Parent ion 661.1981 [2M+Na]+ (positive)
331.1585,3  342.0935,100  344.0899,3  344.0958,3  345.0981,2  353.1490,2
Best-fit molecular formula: C17H18FNO2S
Which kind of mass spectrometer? Bruker timsTOF Pro 2
Which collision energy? 20 eV
Collision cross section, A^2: 252.3
